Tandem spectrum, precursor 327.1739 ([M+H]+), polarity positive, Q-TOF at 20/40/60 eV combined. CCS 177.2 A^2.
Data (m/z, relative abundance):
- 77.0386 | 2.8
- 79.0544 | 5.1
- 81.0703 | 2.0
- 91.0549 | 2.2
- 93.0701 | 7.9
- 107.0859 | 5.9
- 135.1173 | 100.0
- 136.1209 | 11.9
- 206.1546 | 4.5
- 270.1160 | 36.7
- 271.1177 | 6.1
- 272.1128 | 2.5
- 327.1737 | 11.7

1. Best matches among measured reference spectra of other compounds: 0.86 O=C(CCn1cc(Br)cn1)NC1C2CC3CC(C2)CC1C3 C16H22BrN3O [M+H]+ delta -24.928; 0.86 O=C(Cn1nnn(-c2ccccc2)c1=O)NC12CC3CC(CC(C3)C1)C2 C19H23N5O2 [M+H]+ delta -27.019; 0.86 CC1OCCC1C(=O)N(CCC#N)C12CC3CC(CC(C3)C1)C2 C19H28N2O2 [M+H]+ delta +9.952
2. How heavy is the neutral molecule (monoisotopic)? 326.1664
3. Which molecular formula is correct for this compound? C16H26N2O3S
4. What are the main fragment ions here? 270.1160 C13H20NO3S+, 135.1173 C10H15+, 107.0859 C8H11+, 93.0701 C7H9+, 79.0544 C6H7+
5. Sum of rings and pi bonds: 5
6. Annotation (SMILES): O=C(NCCS(=O)(=O)NC1CC1)C12CC3CC(CC(C3)C1)C2
